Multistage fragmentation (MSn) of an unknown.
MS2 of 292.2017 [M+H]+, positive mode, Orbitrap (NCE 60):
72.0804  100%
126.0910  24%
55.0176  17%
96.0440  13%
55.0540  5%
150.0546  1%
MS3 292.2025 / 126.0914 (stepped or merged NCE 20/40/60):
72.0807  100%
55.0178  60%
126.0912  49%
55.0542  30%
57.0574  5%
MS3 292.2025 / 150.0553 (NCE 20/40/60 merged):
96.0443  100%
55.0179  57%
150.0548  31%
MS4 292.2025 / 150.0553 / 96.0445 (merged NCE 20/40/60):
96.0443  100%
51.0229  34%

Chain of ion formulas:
C16H26N3O2+, minus C9H14N2O gives C7H12NO+
C16H26N3O2+, minus C8H18N2 gives C8H8NO2+, minus C3H2O gives C5H6NO+
What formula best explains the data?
C16H25N3O2
Annotated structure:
CC(C)(CNC(=O)CCn1ccccc1=O)N1CCCC1
